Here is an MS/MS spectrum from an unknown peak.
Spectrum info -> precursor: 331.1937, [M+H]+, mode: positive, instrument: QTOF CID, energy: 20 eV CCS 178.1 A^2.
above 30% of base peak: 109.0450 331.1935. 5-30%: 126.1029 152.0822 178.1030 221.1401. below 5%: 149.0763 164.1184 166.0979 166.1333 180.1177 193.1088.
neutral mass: 330.1856
formula: C18H23FN4O
smiles: Cn1nc(C)c(NC(=O)CN(Cc2ccc(F)cc2)C2CC2)c1C
name: 2-{cyclopropyl[(4-fluorophenyl)methyl]amino}-N-(1,3,5-trimethyl-1H-pyrazol-4-yl)acetamide
